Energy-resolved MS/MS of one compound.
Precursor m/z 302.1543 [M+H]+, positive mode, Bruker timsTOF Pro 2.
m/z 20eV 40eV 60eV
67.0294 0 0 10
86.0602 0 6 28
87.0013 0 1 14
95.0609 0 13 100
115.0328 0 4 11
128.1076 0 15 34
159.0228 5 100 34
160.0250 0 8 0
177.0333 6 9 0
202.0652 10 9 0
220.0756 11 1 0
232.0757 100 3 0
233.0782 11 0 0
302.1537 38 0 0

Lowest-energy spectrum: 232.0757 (C8H14N3O3S+) on top. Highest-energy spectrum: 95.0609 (C5H7N2+) on top.
Q: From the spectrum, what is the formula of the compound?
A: C13H23N3O3S
Q: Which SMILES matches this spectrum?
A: O=S(=O)(c1cn(CC)cn1)N1CCOC(C(C)(C)C)C1
Q: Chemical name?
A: 2-tert-butyl-4-[(1-ethyl-1H-imidazol-4-yl)sulfonyl]morpholine
